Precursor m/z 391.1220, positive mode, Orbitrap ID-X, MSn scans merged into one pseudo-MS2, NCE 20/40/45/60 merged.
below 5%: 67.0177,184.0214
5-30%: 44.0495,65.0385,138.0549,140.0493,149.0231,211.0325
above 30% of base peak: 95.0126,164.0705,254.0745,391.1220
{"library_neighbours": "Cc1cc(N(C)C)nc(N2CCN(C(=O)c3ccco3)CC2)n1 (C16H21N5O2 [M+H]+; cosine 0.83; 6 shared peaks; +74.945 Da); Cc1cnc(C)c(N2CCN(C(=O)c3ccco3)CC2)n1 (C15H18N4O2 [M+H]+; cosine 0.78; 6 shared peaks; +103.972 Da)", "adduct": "[M+H]+", "formula": "C21H18N4O2S", "fragments": "254.0745 C14H12N3S+, 164.0705 C9H10NO2+, 95.0126 C5H3O2+", "smiles": "O=C(c1ccco1)N1CCN(c2ncnc3scc(-c4ccccc4)c23)CC1"}
